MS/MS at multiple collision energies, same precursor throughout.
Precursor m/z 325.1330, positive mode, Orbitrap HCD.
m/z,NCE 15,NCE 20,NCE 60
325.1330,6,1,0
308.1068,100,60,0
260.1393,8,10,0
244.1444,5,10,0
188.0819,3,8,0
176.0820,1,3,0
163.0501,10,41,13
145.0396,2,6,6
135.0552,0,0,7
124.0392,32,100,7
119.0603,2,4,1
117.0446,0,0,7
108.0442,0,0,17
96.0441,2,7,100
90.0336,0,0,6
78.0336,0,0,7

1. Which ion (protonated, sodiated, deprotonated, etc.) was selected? [M+H]+
2. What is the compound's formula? C14H20N4O3S
3. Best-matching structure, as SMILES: CC(C)CCN(C)C(=O)c1nc(S(N)(=O)=O)c2ccccn12
